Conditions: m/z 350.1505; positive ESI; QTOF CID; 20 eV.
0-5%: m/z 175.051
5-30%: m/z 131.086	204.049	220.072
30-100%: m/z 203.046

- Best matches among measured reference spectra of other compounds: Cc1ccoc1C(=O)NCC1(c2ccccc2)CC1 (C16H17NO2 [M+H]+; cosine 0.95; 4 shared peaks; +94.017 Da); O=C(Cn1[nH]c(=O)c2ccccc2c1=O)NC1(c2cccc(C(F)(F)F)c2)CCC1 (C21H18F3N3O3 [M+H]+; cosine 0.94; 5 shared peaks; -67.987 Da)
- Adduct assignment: [M+H]+
- Elemental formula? C20H19N3O3
- What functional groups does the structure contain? amide, benzene ring
- Deduced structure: O=C(Cn1[nH]c(=O)c2ccccc2c1=O)NC1(c2ccccc2)CCC1
